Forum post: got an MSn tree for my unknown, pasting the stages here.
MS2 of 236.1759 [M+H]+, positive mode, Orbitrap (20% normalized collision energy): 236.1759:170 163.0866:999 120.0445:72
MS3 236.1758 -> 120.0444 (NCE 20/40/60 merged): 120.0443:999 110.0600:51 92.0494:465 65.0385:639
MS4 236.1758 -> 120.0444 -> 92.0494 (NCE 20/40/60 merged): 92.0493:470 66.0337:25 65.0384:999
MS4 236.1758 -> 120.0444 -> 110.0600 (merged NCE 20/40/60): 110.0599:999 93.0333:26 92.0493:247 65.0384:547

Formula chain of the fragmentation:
C13H22N3O+ -(C6H16N2)-> C7H6NO+ -(CO)-> C6H6N+
- Which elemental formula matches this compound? C13H21N3O
- Into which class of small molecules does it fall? Benzenoids > Benzene and substituted derivatives > Benzoic acids and derivatives
- Resolved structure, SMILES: CCN(CC)CCNC(=O)c1ccc(N)cc1
- What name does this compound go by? Procainamide
